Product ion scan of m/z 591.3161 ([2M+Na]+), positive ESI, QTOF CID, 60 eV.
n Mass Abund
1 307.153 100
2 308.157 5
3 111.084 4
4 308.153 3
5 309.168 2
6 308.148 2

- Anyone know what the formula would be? C16H20N4O
